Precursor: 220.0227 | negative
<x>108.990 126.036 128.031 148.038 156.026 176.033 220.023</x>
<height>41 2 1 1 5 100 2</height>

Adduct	[M-H]-
Neutral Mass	221.0300
Formula	C8H6F3NO3
Precursor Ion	C8H5F3NO3-
Fragments	176.033 C7H5F3NO-; 156.026 C7H4F2NO-
Smiles	O=C(O)c1oc(C2CC2)nc1C(F)(F)F
Instrument	Orbitrap ID-X
Collision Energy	NCE 20%
